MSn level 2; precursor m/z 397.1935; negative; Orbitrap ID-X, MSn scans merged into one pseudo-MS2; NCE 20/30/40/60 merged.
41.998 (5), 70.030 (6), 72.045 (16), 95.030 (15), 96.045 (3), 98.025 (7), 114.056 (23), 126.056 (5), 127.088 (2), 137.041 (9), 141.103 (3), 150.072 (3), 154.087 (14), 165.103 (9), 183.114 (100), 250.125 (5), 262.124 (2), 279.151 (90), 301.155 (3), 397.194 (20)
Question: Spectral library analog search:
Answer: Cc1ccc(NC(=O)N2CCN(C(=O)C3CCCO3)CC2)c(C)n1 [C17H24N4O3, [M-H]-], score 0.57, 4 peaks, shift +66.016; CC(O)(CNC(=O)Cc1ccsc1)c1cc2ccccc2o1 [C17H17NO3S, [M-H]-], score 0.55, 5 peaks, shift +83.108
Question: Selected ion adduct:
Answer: [M-H]-
Question: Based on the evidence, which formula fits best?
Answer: C23H27FN2O3
Question: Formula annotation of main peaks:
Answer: 279.151 C15H20FN2O2-; 183.114 C9H15N2O2-; 114.056 C5H8NO2-; 95.030 C6H4F-; 72.045 C3H6NO-
Question: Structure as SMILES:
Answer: c1ccccc1CC(=O)N1CCCC(C(=O)NCC(C)(O)c2ccc(F)cc2)C1
